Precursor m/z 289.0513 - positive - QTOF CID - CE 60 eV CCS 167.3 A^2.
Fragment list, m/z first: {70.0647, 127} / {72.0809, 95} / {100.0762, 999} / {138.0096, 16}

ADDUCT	[M+H]+
FORMULA	C12H14Cl2N2O2
SMILES	N(C(=O)CN1CCOCC1)c1cc(Cl)ccc1Cl
